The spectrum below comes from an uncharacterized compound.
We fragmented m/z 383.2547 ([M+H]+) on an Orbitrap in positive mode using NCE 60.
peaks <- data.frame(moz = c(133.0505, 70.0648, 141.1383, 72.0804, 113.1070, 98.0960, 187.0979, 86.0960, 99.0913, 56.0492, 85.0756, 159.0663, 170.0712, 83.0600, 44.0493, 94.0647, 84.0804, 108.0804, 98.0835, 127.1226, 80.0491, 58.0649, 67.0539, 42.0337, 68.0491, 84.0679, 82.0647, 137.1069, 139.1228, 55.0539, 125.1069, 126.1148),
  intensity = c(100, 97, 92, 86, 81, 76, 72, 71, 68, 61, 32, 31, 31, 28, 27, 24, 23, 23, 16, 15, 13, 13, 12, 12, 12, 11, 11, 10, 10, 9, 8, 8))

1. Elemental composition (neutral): C21H30N6O
2. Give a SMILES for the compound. CC(C)N1CCN(CC#CCOC2CCN(c3nccnc3C#N)CC2)CC1
